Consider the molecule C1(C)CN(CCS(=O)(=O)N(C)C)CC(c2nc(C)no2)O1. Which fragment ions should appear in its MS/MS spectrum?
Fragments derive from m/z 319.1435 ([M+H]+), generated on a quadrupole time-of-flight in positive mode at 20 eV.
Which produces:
large (30-100%): 274.0860,196.1085,210.1241. medium (5-30%): 319.1442,126.0918.
